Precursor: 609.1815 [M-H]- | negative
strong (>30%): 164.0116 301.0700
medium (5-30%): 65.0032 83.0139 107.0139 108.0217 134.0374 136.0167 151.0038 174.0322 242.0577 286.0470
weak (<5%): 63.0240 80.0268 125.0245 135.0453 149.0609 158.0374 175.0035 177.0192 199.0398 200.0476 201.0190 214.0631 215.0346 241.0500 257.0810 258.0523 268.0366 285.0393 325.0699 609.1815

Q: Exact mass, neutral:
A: 610.1898
Q: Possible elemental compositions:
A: C16H33F6N8O6PS (+0.4 ppm), C24H38ClF2N6O2PS2 (-0.7 ppm), C28H34O15 (-1.6 ppm), C29H36Cl2F4O5 (+1.9 ppm), C20H32ClF5N8O4S (+1.9 ppm); 447 CHNOPSFCl formulas within 5 ppm
Q: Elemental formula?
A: C28H34O15
Q: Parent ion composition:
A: C28H33O15-
Q: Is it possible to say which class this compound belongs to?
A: Phenylpropanoids and polyketides > Flavonoids > Flavonoid glycosides
Q: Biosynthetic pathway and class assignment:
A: Shikimates and Phenylpropanoids; Flavonoids
Q: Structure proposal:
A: COc1ccc(C2CC(=O)c3c(O)cc(OC4OC(COC5OC(C)C(O)C(O)C5O)C(O)C(O)C4O)cc3O2)cc1O
Q: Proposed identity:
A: hesperidin
Q: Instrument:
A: Orbitrap ID-X, MSn scans merged into one pseudo-MS2
Q: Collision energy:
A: merged NCE 20/30/40/60
